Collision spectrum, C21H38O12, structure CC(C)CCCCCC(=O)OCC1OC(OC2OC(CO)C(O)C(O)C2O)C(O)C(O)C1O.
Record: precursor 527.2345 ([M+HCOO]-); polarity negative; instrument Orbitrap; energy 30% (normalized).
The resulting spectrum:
59.014 = 40 [C2H3O2-]
71.014 = 43 [C3H3O2-]
87.008 = 261 [C3H3O3-]
89.024 = 73 [C3H5O3-]
101.024 = 211 [C4H5O3-]
113.024 = 50 [C5H5O3-]
119.035 = 29 [C4H7O4-]
143.035 = 133 [C6H7O4-]
157.123 = 1000 [C9H17O2-]
161.045 = 51 [C6H9O5-]
323.097 = 905 [C12H19O10-]
341.107 = 40 [C12H21O11-]
